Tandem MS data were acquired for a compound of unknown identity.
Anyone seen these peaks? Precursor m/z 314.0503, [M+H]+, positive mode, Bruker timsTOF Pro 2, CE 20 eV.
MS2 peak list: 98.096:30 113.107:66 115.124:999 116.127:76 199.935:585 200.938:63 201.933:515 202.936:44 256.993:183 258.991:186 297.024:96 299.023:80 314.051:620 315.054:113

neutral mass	313.0426
precursor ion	C12H17BrN3O2+
fragments	297.024 C12H14BrN2O2+; 256.993 C9H10BrN2O2+; 199.935 C6H3BrNO2+; 115.124 C6H15N2+; 113.107 C6H13N2+
neutral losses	H3N (ammonia) to 297.024
formula	C12H16BrN3O2
rdbe	6
groups	amide, secondary amine, pyridine, piperazine, aryl bromide
smiles	CC1CN(C(=O)c2c[nH]c(=O)c(Br)c2)CC(C)N1
